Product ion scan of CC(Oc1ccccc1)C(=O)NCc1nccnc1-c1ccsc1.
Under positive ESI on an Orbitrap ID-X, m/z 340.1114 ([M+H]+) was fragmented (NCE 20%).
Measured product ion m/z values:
340.1108:100[C18H18N3O2S+] 322.1007:6[C18H16N3OS+] 247.0772:3 246.0695:26[C12H12N3OS+] 218.0746:31[C11H12N3S+] 192.0588:11[C9H10N3S+] 175.0324:52[C9H7N2S+] 121.0647:24[C8H9O+]
